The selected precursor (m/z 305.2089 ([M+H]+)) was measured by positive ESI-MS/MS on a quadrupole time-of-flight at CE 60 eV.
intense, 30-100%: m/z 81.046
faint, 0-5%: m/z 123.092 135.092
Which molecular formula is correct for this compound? C15H24N6O
Groups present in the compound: methoxy; tertiary amine; pyrrolidine; pyrazole
2D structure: c1(CN2CC(OC)C(c3cn(C)nn3)C2)ccnn1C(C)C
Record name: 4-[(3S,4S)-4-methoxy-1-{[1-(propan-2-yl)-1H-pyrazol-5-yl]methyl}pyrrolidin-3-yl]-1-methyl-1H-1,2,3-triazole
